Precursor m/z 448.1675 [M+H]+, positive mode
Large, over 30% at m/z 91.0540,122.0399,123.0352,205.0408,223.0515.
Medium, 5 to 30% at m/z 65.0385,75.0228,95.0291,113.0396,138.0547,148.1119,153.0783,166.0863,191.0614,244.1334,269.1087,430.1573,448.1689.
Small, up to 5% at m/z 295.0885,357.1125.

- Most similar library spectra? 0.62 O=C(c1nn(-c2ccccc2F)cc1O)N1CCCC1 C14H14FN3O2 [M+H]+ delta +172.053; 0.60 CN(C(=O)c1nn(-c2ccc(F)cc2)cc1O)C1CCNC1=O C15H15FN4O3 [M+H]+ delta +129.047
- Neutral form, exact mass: 447.1594
- Which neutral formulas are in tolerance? C25H22FN3O4 (+1.8 ppm), C16H32F2N3O3PS2 (+2.6 ppm), C21H28ClF2NO5 (-4.9 ppm); 106 CHNOPSFCl formulas within 5 ppm
- Suggest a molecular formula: C25H22FN3O4
- MS2 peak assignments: 269.1087 C16H14FN2O+; 205.0408 C10H6FN2O2+; 191.0614 C10H8FN2O+; 153.0783 C8H11NO2+; 138.0547 C7H8NO2+; 95.0291 C6H4F+; 91.0540 C7H7+; 75.0228 C6H3+
- Top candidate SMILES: COc1ccc(OC)c(NC(=O)c2nn(-c3ccc(F)cc3)cc2OCc2ccccc2)c1
- Which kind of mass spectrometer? Orbitrap ID-X, MSn scans merged into one pseudo-MS2
- Which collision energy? stepped or merged NCE 20/30/40/60
